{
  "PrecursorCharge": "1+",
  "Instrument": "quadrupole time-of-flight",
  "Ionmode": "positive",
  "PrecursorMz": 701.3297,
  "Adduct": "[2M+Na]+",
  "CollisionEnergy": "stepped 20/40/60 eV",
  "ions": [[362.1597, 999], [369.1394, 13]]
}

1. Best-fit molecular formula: C18H21N5O2
2. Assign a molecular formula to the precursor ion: C36H42N10NaO4+
3. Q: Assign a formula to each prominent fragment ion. 362.1597 C18H21N5NaO2+
